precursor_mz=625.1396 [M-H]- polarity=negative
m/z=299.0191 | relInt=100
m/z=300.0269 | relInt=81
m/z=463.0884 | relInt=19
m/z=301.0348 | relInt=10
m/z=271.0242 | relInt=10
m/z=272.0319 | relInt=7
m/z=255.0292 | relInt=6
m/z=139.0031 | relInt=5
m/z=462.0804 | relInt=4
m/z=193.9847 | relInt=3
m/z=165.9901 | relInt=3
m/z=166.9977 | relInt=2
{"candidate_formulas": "C25H37ClF5O4PS2 (-1.7 ppm), C21H28ClF4N10O2PS (-1.7 ppm), C27H30O17 (-2.3 ppm), C17H33F3N2O17S (+2.7 ppm); 554 CHNOPSFCl formulas within 5 ppm", "formula": "C27H30O17", "rdbe": "13", "class": "Phenylpropanoids and polyketides > Flavonoids", "np_class": "Shikimates and Phenylpropanoids > Flavonoids", "groups": "phenol, alcohol, glycoside, benzene ring", "smiles": "O=c1c(OC2OC(CO)C(O)C(O)C2O)c(-c2ccc(O)cc2)oc2c(OC3OC(CO)C(O)C(O)C3O)c(O)cc(O)c12", "name": "Linocinamarin", "reported_from": "Rhodiola rosea", "instrument": "Orbitrap ID-X", "collision_energy": "NCE 45"}
